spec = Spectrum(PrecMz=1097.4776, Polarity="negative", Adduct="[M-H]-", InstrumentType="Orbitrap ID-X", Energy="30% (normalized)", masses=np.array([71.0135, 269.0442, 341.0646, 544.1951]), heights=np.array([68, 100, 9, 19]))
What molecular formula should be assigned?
C53H78O24
Can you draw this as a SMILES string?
COC(C(=O)C(O)C(C)O)C1Cc2cc3cc(OC4CC(OC5CC(O)C(O)C(C)O5)C(OC)C(C)O4)c(C)c(O)c3c(O)c2C(=O)C1OC1CC(OC2CC(OC3CC(C)(O)C(O)C(C)O3)C(O)C(C)O2)C(O)C(C)O1
